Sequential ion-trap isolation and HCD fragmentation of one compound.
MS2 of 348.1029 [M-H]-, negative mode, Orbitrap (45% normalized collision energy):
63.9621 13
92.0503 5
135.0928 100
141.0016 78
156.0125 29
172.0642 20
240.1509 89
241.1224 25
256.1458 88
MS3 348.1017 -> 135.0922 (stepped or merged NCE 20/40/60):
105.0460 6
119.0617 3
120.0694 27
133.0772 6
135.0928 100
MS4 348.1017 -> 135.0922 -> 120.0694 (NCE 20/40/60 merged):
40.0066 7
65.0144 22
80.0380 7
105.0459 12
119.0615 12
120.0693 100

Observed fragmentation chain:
C16H18N3O4S- -(C8H7NO4S)-> C8H11N2- -(CH3)-> C7H8N2-
Elemental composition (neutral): C16H19N3O4S. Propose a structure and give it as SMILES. Cc1[nH]c(C2CCN(S(=O)(=O)c3ccccc3)CC2)nc1C(=O)O.
